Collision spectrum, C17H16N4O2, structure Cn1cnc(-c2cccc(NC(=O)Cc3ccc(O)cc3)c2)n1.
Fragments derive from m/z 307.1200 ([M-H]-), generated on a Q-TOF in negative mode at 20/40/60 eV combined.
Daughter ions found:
mass,height
82.040,3
117.046,9
131.049,14
158.060,69
173.083,66
307.121,100
CCS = 186.3
